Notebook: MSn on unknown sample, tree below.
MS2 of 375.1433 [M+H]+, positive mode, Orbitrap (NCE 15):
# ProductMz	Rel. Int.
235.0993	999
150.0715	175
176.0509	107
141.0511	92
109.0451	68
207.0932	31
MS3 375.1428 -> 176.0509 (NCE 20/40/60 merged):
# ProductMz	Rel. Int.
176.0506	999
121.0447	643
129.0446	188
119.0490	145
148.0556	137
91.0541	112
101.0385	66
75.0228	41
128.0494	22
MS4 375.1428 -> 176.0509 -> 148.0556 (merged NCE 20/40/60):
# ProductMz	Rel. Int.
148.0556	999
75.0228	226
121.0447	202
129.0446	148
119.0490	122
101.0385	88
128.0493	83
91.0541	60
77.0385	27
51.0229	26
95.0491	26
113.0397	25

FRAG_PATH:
C19H18F3N4O+ -(C9H11F2N3)-> C10H7FNO+ -(CO)-> C9H7FN+
Give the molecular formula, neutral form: C19H17F3N4O. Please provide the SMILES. CC(c1ccc(F)c(F)c1)N(C)C(=O)c1cn(Cc2cccc(F)c2)nn1.
